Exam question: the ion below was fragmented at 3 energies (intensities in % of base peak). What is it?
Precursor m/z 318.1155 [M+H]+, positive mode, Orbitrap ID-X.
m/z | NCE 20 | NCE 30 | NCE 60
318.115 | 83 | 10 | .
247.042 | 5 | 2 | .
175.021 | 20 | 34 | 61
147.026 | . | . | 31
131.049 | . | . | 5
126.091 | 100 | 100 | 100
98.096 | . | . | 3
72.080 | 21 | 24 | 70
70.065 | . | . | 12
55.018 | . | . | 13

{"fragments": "175.021 C10H7OS+, 147.026 C9H7S+, 126.091 C7H12NO+, 72.080 C4H10N+, 70.065 C4H8N+, 55.018 C3H3O+", "formula": "C17H19NO3S", "smiles": "O=C(CCS(=O)(=O)c1ccc2ccccc2c1)N1CCCC1"}
